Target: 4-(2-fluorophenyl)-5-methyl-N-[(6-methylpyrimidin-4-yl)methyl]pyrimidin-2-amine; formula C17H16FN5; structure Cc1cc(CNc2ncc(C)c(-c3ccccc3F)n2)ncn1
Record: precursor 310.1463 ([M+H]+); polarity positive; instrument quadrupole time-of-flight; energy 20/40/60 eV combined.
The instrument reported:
"m/z","Intensität","Zuordnung"
"80.050","3",""
"95.061","6","C5H7N2+"
"108.069","4",""
"115.055","3",""
"133.045","7",""
"135.061","3",""
"140.050","3",""
"160.056","3",""
"187.067","4","C11H8FN2+"
"189.083","3","C11H10FN2+"
"202.078","13","C11H9FN3+"
"204.094","6","C11H11FN3+"
"216.094","23","C12H11FN3+"
"225.083","3",""
"252.094","6",""
"310.147","100","C17H17FN5+"
CCS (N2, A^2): 169.8
